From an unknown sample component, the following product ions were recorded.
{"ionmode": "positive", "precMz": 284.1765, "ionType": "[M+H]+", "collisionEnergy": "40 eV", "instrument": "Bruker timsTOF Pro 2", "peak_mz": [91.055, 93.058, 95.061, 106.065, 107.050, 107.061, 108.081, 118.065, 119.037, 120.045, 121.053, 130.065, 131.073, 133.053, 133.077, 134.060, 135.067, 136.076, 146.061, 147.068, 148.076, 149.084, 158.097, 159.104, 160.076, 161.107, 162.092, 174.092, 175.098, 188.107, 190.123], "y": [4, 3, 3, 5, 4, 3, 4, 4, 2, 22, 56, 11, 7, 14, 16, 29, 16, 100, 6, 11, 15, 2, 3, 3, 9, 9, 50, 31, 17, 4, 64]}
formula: C17H21N3O
smiles: COc1ccccc1N1CCC(Nc2ccccn2)CC1
